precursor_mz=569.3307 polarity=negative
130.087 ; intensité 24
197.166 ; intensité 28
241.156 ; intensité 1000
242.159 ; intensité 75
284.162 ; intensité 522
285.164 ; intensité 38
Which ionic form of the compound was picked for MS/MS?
[2M-H]-
Write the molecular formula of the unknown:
C13H23N3O4
Which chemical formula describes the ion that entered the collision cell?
C26H45N6O8-
Output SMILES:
CCC(C)C(NC(=O)C1CCCN(C(N)=O)C1)C(=O)O
Which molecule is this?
(2S,3S)-2-[(1-carbamoylpiperidin-3-yl)formamido]-3-methylpentanoic acid
Which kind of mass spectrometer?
Bruker timsTOF Pro 2
CE:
40 eV
Collision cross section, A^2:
234.1
